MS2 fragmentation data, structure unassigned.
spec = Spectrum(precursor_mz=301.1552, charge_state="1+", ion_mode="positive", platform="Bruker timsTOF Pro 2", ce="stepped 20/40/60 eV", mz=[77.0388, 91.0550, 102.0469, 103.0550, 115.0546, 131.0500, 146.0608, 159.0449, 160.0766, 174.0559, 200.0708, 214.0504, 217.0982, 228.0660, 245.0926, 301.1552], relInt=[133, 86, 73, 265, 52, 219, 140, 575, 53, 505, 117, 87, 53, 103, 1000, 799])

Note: [M+H-CH3OH]+ assumed; M = 301.1552 + 31.0189 = 332.1741 Da.
Neutral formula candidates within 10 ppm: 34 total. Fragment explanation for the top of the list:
C11H24N8O2S -0.5 ppm, 97%
C18H24N2O4 +1.6 ppm, 100%
C13H25ClN6O2 +4.2 ppm, 87%
C12H25N6O3P +4.7 ppm, 69%
C11H21FN8O3 +6.2 ppm, 69%
Top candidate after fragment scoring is C18H24N2O4 at +1.6 ppm with RDBE 8.
Assigned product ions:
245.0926 C13H13N2O3+, loss of butene (C4H8)
174.0559 C10H8NO2+, loss of C7H13NO
159.0449 C10H7O2+, loss of C7H14N2O
146.0608 C9H8NO+, loss of C8H13NO2
131.0500 C9H7O+, loss of C8H14N2O2
103.0550 C8H7+, loss of C9H14N2O3
77.0388 C6H5+, loss of C11H16N2O3; phenyl
Answer: N-tert-butyl-2-{1-[3-(methoxymethyl)-1-benzofuran-2-yl]-N-methylformamido}acetamide; C18H24N2O4; N(C(=O)CN(C)C(=O)c1oc2ccccc2c1COC)C(C)(C)C
